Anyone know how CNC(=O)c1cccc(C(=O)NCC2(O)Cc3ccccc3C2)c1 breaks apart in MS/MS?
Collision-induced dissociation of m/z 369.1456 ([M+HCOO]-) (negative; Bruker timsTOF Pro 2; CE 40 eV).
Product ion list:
120.045 4 C7H6NO-
134.061 5 C8H8NO-
173.072 6 C10H9N2O-
177.067 100 C9H9N2O2-
189.068 4 C10H9N2O2-
217.062 10 C11H9N2O3-
218.069 27 C11H10N2O3-
323.140 11 C19H19N2O3-
CCS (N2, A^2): 200.6
